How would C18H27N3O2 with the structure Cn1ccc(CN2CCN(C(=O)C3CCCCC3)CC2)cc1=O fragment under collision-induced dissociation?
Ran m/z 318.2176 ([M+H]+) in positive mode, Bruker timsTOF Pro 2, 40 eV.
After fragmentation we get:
mass/charge,Intensity
208.144,1000
83.085,523
85.076,207
110.059,189
94.065,89
163.085,81
165.105,47
99.092,43
